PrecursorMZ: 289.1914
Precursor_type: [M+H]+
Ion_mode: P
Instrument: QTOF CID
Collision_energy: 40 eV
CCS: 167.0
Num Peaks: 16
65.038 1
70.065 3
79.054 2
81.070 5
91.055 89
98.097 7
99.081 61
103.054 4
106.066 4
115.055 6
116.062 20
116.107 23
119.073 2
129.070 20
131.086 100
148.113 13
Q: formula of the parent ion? C17H25N2O2+. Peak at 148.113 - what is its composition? C10H14N+. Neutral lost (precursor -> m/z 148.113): C7H11NO2. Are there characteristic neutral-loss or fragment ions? 91.055 = benzyl/tropylium. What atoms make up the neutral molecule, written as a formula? C17H24N2O2. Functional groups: urea, benzene ring. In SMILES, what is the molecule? c1cccc(C(NC(=O)NC(C)C2CCCO2)C2CC2)c1.
